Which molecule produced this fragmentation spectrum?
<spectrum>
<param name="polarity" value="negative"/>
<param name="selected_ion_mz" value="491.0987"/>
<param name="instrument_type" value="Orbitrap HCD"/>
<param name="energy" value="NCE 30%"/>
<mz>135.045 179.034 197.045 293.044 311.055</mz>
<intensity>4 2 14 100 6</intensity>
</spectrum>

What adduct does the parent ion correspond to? [M-H]-. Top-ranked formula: C26H20O10. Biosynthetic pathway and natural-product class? Shikimates and Phenylpropanoids > Lignans. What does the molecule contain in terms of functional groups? carboxylic acid, ester, phenol, benzene ring, furan. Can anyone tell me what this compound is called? Salvianolic acid C. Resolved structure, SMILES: O=C(C=Cc1ccc(O)c2oc(-c3ccc(O)c(O)c3)cc12)OC(Cc1ccc(O)c(O)c1)C(=O)O.
